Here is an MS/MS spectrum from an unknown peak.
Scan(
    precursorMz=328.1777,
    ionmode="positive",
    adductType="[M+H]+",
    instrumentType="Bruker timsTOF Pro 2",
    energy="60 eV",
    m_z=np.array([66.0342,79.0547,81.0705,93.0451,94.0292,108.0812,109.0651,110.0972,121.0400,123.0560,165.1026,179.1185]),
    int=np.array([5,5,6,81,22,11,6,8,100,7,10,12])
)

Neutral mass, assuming [M+H]+: 328.1777 - 1.0073 = 327.1704 Da.
Of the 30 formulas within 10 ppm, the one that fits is C17H21N5O2 (+2.7 ppm, RDBE 10).
Major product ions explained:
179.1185 C10H15N2O+, loss of C7H7N3O
165.1026 C9H13N2O+, loss of C8H9N3O
121.0400 C6H5N2O+, loss of C11H17N3O
110.0972 C7H12N+, loss of C10H10N4O2
108.0812 C7H10N+, loss of C10H12N4O2
94.0292 C5H4NO+, loss of C12H18N4O
93.0451 C5H5N2+, loss of C12H17N3O2
Substructure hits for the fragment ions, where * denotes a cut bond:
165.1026 *C1CCCC1(*)c1nnc(CC)o1
121.0400 *C(=O)c1cncnc1C
110.0972 *N1CC2CCCC2(*)C1
108.0812 *N1CC2CCCC2(*)C1
Assigned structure CCc1nnc(C23CCCC2CN(C(=O)c2cncnc2C)C3)o1; molecular formula C17H21N5O2.
